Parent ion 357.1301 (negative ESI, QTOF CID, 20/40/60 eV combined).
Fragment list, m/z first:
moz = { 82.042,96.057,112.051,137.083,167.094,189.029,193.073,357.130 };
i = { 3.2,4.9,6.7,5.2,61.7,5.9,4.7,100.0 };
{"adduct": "[M-H]-", "formula": "C14H17F3N6O2", "smiles": "Cc1n[nH]c(C2OCCC2NC(=O)Cn2cc(C)c(C(F)(F)F)n2)n1"}
